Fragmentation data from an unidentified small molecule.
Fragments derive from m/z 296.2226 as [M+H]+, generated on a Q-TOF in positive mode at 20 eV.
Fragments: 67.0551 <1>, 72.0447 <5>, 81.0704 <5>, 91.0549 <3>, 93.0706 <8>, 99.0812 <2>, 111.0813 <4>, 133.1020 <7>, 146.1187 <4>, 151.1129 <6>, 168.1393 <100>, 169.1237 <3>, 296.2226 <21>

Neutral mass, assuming [M+H]+: 296.2226 - 1.0073 = 295.2153 Da.
Tolerance 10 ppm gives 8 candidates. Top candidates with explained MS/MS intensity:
C10H29N7OS -0.4 ppm, 5%
C17H29NO3 +2.0 ppm, 99%
C11H30N5O2P +5.5 ppm, 7%
C15H26FN5 -6.4 ppm, 16%
C10H26FN7O2 +7.2 ppm, 7%
m/z 168.1393: C10H18NO+ (C17H29NO3); unassigned (C15H26FN5).
C17H29NO3 explains the most fragment signal, so it is taken as the formula (+2.0 ppm, 4 rings plus double bonds).
Product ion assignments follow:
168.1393 C10H18NO+, loss of C7H12O2
151.1129 C10H15O+, loss of C7H15NO2
133.1020 C10H13+, loss of C7H17NO3
93.0706 C7H9+, loss of C10H21NO3
81.0704 C6H9+, loss of C11H21NO3
Putative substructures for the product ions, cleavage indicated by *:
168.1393 *NC(=O)C1CC1C1CCCCC1
151.1129 *C(=O)C1CC1C1CCCCC1
93.0706 *C(*)C1CCCCC1
81.0704 *C1CCCCC1
The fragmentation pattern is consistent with O=C(NC1(CCO)CCOCC1)C1CC1C1CCCCC1, formula C17H29NO3.
